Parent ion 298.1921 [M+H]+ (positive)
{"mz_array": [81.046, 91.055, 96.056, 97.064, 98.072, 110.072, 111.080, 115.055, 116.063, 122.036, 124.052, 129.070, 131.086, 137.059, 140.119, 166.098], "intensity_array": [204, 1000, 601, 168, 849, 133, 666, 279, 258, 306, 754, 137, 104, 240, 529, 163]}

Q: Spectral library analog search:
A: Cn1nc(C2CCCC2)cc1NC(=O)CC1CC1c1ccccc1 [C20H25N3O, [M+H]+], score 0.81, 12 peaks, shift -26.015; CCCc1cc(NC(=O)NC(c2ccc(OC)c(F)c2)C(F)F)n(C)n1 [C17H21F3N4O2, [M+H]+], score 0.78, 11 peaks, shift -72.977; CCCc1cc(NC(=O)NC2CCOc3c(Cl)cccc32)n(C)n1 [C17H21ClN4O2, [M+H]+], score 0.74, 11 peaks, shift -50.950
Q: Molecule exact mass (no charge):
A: 297.1841
Q: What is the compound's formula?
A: C18H23N3O
Q: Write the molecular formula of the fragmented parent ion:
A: C18H24N3O+
Q: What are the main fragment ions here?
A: 124.052 C5H6N3O+; 98.072 C4H8N3+; 91.055 C7H7+
Q: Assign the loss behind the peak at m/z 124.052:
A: C13H18
Q: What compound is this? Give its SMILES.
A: CCCc1cc(NC(=O)CC2CC2c2ccccc2)n(C)n1
Q: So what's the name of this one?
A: N-(1-methyl-3-propyl-1H-pyrazol-5-yl)-2-[(1S,2R)-2-phenylcyclopropyl]acetamide
Q: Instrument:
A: Bruker timsTOF Pro 2
Q: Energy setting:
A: 60 eV
Q: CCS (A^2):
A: 175.0
